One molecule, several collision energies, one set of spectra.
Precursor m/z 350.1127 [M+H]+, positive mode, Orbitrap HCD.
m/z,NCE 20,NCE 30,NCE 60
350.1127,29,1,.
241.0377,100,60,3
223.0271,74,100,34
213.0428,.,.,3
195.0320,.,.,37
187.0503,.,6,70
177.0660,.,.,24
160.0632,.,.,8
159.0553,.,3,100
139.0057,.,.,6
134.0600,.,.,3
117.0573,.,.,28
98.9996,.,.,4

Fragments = 223.0271 C10H8ClN2O2+; 195.0320 C9H8ClN2O+; 187.0503 C10H7N2O2+; 159.0553 C9H7N2O+; 117.0573 C8H7N+
Formula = C14H16ClN7O2
Smiles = N1(c2cc(C(=O)Nc3nc(N(C)C)n[nH]3)ccc2Cl)CCNC1=O
